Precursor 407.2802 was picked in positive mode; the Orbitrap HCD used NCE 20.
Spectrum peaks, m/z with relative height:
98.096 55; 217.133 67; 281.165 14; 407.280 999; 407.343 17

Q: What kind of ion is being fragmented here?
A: [M+H]+
Q: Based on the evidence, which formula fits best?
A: C25H34N4O
Q: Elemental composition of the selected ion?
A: C25H35N4O+
Q: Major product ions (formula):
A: 217.133 C13H17N2O+; 98.096 C6H12N+
Q: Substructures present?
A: tertiary amine, benzene ring, pyridine, piperidine, piperazine, alkyne
Q: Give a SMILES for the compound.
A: CC(C)N1CCN(CC#CCOC2CCN(c3ccnc4ccccc34)CC2)CC1
